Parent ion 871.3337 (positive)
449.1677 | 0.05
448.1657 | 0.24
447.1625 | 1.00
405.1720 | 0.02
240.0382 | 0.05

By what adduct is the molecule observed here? [2M+Na]+
Give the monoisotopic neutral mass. 424.1722
Give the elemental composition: C20H23F3N4O3
Identify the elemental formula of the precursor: C40H46F6N8NaO6+
Ring/double-bond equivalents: 10
Annotation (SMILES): CCOC(=O)CCC1CCCN(C(=O)c2cnn(-c3ccccn3)c2C(F)(F)F)C1
MS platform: Bruker timsTOF Pro 2
Energy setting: 60 eV
Collision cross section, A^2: 281.2
